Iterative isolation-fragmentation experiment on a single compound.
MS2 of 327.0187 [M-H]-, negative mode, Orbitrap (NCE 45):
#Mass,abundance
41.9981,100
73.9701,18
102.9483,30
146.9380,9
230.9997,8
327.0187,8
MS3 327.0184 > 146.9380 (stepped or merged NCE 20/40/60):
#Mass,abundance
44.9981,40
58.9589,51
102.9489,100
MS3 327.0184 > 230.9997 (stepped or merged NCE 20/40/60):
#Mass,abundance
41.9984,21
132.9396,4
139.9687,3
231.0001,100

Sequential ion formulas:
C11H11ClF3N2O2S- -(C3H3F3)-> C8H8ClN2O2S-
Question: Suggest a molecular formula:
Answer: C11H12ClF3N2O2S
Question: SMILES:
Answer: O=C(c1s[nH]c(=O)c1Cl)N(CCC(F)(F)F)CC1CC1
